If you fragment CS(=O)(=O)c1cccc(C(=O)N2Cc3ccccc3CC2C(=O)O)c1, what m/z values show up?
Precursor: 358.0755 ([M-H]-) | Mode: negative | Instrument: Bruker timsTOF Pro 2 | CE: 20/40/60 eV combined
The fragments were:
strong (>30%): 314.086 [C17H16NO3S-] 358.075 [C18H16NO5S-]
medium (5-30%): 78.985 [CH3O2S-] 155.017 [C7H7O2S-] 158.061 [C10H8NO-] 264.048 312.069 [C17H14NO3S-]
weak (<5%): 92.026 130.066 [C9H8N-] 139.993 [C6H4O2S-] 232.077 [C16H10NO-] 279.036 280.044 [C16H10NO2S-]
CCS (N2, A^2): 181.3
